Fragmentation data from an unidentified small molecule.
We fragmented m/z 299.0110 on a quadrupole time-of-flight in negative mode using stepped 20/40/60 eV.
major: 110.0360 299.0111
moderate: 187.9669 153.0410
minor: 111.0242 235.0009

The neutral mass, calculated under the [M-H]- assumption, is 299.0110 + 1.0073 = 300.0183 Da.
Mass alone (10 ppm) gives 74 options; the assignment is C11H10Cl2N4O2, error +0.7 ppm, RDBE 8.
Interpretation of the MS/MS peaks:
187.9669 C7H4Cl2NO-, loss of C4H5N3O
153.0410 C5H5N4O2-, loss of C6H4Cl2
110.0360 C4H4N3O-, loss of C7H5Cl2NO
The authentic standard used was N-[2-(5-amino-1,3,4-oxadiazol-2-yl)ethyl]-2,5-dichlorobenzamide, C11H10Cl2N4O2, SMILES Nc1nnc(CCNC(=O)c2cc(Cl)ccc2Cl)o1.
